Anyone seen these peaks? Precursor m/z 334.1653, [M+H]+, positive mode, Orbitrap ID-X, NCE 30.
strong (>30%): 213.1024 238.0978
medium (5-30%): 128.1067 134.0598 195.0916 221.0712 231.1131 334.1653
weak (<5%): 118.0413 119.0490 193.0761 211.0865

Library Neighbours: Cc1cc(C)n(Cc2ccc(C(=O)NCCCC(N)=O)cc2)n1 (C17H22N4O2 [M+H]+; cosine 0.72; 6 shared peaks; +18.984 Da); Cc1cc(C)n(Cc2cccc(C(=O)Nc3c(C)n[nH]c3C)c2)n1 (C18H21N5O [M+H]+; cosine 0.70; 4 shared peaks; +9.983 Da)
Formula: C19H19N5O
Precursor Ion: C19H20N5O+
Groups: amide, benzene ring, pyridine, pyrazole
Smiles: Cc1cc(C)nn1Cc1cccc(C(=O)NN=Cc2cccnc2)c1
